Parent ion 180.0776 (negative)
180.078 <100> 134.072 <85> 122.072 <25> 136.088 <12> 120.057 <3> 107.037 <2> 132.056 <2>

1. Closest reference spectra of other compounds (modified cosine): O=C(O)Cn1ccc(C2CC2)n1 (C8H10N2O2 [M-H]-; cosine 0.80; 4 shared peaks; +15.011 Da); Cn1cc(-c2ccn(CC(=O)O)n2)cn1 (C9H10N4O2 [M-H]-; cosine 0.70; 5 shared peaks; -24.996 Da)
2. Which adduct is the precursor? [M-H]-
3. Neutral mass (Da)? 181.0851
4. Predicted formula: C8H11N3O2
5. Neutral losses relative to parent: CO2 (carbon dioxide) to 136.088, CH2O2 (formic acid (or H2O + CO)) to 134.072
6. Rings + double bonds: 5
7. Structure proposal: O=C(O)Cn1nnc2c1CCCC2
8. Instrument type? Orbitrap ID-X, MSn scans merged into one pseudo-MS2
9. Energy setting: NCE 20/30/40/60 merged
